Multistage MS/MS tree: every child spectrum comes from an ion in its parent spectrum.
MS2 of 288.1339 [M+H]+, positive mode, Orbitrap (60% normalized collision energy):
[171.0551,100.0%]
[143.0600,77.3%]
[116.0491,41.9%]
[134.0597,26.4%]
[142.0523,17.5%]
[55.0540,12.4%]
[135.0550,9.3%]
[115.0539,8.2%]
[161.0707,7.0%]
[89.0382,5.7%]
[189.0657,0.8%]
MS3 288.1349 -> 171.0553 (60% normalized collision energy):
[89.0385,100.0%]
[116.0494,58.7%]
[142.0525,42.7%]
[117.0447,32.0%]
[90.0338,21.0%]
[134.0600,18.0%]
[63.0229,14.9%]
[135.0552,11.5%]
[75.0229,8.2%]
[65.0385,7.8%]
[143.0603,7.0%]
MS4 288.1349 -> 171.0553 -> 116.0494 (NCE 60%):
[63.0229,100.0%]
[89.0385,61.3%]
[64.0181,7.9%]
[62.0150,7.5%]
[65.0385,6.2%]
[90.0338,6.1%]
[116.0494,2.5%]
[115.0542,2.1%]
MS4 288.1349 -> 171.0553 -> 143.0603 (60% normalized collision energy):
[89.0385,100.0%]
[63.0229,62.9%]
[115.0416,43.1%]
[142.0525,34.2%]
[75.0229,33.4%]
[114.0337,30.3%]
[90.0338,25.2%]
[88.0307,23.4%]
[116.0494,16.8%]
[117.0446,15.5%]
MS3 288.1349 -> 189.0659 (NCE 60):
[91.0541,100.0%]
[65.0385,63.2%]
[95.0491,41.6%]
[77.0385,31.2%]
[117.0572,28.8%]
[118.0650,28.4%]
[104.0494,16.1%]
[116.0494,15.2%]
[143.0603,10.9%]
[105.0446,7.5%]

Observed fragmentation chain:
C15H18N3O3+ -(C5H11NO2)-> C10H7N2O+ -(C2HNO)-> C8H6N+
C15H18N3O3+ -(C5H11NO2)-> C10H7N2O+ -(CO)-> C9H7N2+
{"formula": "C15H17N3O3", "smiles": "CC(NC(=O)c1ccc(-n2cccn2)cc1)C(C)C(=O)O"}
